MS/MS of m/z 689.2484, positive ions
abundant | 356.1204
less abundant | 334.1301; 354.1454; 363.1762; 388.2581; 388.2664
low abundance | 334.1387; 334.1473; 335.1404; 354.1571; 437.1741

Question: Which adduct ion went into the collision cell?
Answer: [2M+Na]+
Question: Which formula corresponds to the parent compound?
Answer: C17H17F2N3O2
Question: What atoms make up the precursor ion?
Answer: C34H34F4N6NaO4+
Question: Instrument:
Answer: Bruker timsTOF Pro 2
Question: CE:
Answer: 20 eV
Question: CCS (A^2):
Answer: 254.6
